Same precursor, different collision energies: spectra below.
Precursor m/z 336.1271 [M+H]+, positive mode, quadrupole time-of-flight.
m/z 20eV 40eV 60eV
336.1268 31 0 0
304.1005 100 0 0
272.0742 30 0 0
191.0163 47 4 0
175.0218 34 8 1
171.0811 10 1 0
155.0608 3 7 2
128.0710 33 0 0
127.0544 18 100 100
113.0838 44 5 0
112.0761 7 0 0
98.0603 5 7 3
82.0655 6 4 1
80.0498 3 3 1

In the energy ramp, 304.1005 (C16H18NO3S+) starts as the base peak and 127.0544 (C10H7+) ends as it.
{"formula": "C17H21NO4S", "smiles": "c1ccc2cc(S(=O)(=O)N3CC(OC)CC3COC)ccc2c1"}
